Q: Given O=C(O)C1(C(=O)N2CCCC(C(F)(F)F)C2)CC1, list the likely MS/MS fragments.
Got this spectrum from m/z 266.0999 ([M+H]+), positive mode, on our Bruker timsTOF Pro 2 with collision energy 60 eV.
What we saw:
MAJOR [> 30 %]	77.0198 95.0127 97.0450
MODERATE [5–30 %]	69.0334 73.0447 77.0390 89.0199 109.0260 113.0242 117.0521 154.0847
MINOR [≤ 5 %]	85.0297
CCS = 149.9
